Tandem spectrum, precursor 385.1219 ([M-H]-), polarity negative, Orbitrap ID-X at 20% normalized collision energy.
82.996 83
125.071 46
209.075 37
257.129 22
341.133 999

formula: C20H22N2O4S
fragments: 341.133 C19H21N2O2S-, 209.075 C10H13N2OS-, 125.071 C6H9N2O-, 82.996 C4H3S-
neutral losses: CO2 (carbon dioxide) to 341.133
smiles: O=C(O)c1ccc(C(=O)NC2CCN(C(=O)CCc3ccccc3)CC2)s1
